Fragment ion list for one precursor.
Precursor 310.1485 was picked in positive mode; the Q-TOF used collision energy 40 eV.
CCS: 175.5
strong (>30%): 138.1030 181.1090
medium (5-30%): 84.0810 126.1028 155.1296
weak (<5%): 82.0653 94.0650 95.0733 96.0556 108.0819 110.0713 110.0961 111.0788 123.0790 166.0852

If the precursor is [M+H]+, then M = 310.1485 - 1.0073 = 309.1412 Da.
Formula: C14H17F2N5O, +3.6 ppm, RDBE 8 (one of 25 candidates at 10 ppm).
Identify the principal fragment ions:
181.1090 C8H13N4O+, loss of C6H5F2N
166.0852 C7H10N4O+, loss of C7H8F2N
155.1296 C7H15N4+, loss of C7H3F2NO
138.1030 C7H12N3+, loss of C7H6F2N2O
126.1028 C6H12N3+, loss of C8H6F2N2O
Cleaved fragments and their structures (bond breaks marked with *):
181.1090 *C(=O)NCc1nnc(C(C)C)n1C
155.1296 *NCc1nnc(C(C)C)n1C
138.1030 *Cc1nnc(C(C)C)n1C
126.1028 *c1nnc(C(C)C)n1C
What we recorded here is 1-(3,5-difluorophenyl)-3-{[4-methyl-5-(propan-2-yl)-4H-1,2,4-triazol-3-yl]methyl}urea, with formula C14H17F2N5O and SMILES N(Cc1nnc(C(C)C)n1C)C(=O)Nc1cc(F)cc(F)c1.
